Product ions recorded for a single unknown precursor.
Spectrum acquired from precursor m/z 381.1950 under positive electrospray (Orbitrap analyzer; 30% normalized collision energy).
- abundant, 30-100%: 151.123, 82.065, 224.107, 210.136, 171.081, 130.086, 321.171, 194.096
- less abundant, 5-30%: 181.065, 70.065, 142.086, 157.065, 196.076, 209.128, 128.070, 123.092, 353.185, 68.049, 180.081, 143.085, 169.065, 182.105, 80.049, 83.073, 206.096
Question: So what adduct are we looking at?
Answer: [M+NH4]+
Question: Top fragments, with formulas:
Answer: 83.073 C5H9N+; 82.065 C5H8N+
Question: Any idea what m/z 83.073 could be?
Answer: C5H9N+
Question: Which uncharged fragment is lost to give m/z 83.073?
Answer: C13H20N3O3S
Question: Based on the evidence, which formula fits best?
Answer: C18H25N3O3S
Question: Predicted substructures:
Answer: amide; benzene ring; pyrazole
Question: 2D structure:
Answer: Cc1ccccc1-n1ncc(C(=O)N(C)CC(C)(C)S(C)(=O)=O)c1C
